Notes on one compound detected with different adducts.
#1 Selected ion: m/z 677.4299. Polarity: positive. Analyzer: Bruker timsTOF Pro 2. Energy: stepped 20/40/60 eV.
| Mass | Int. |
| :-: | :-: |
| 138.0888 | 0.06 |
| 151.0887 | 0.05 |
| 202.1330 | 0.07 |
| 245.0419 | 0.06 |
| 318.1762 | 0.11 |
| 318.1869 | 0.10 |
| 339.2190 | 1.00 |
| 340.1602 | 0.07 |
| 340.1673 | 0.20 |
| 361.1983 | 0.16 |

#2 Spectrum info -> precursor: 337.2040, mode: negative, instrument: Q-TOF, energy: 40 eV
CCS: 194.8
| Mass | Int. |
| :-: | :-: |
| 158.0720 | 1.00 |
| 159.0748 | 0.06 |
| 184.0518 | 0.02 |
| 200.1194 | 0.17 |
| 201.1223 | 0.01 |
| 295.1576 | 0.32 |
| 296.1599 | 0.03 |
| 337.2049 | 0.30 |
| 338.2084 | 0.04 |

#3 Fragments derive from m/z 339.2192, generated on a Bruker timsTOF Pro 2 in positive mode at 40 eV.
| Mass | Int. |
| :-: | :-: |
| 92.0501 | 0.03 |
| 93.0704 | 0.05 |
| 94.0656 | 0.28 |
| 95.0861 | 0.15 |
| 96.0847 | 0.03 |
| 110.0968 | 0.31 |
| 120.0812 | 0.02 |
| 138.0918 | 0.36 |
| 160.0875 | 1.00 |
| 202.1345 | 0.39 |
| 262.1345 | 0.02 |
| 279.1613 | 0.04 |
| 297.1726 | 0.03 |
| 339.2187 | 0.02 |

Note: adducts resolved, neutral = 338.2113 from 677.4299 as [2M+H]+, 338.2113 from 337.2040 as [M-H]-, 338.2119 from 339.2192 as [M+H]+.
- Assigned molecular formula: C20H26N4O
- Annotate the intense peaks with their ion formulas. from the [2M+H]+ precursor, 339.2190 C20H27N4O+; 202.1330 C12H16N3+
- Proposed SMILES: CC(C)n1nc(-c2ccccc2)cc1NC(=O)C1CC2CCC1NC2
